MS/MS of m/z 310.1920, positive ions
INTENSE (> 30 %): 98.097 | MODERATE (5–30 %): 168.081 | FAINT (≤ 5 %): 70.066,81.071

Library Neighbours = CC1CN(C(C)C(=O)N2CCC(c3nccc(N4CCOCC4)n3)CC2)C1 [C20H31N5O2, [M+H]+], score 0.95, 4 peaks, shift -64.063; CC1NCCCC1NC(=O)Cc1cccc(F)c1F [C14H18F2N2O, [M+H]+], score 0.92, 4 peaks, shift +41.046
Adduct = [M+H]+
Neutral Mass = 309.1841
Formula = C19H23N3O
Precursor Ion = C19H24N3O+
Fragments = 168.081 C12H10N+, 98.097 C6H12N+
Groups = amide, secondary amine, benzene ring, pyridine, piperidine
Smiles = CC1(C(=O)NCc2cccc(-c3ccccn3)c2)CCCCN1
Instrument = Bruker timsTOF Pro 2
Collision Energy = 40 eV
Ccs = 169.7
